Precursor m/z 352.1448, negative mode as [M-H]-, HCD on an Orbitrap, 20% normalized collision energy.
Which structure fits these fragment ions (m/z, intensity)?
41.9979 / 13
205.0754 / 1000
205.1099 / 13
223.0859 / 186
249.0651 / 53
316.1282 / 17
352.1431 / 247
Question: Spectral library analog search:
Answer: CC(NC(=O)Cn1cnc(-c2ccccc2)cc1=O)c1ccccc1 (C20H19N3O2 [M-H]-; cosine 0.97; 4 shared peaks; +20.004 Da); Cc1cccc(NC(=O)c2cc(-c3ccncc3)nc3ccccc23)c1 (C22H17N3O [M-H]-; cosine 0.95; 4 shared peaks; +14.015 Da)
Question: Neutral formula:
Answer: C23H19N3O
Question: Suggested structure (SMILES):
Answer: O=C(NCCc1ccccc1)c1cc(-c2cccnc2)nc2ccccc12
Question: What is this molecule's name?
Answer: N-(2-phenylethyl)-2-(pyridin-3-yl)quinoline-4-carboxamide
